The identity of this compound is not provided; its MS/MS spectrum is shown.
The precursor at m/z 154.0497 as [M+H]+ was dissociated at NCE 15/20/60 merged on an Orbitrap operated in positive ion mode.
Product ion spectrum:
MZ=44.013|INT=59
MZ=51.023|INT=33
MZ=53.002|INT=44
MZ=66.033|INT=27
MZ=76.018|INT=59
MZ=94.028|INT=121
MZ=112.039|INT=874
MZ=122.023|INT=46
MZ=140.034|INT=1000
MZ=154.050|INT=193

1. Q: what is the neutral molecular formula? C7H7NO3
2. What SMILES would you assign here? COC(=O)c1ccc(O)cn1
